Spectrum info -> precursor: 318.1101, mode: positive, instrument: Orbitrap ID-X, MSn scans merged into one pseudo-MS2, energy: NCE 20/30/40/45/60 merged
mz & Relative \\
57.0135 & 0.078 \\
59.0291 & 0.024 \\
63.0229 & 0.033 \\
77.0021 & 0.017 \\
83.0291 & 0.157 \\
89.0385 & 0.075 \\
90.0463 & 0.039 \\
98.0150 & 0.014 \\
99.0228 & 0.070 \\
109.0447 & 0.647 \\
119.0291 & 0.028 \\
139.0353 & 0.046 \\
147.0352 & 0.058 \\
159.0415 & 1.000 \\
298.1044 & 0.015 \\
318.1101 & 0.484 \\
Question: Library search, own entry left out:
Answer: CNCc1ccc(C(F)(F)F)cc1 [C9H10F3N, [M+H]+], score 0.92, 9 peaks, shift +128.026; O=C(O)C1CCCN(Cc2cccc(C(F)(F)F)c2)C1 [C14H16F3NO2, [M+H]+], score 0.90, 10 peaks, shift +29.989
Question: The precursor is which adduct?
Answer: [M+H]+
Question: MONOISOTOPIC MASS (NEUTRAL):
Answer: 317.1027
Question: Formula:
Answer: C18H14F3NO
Question: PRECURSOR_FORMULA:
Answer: C18H15F3NO+
Question: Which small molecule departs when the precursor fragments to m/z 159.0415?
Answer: C10H9NO
Question: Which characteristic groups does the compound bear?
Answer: benzene ring; pyridine; trifluoromethyl
Question: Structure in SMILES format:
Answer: Cc1cc(=O)n(Cc2cccc(C(F)(F)F)c2)c2ccccc12
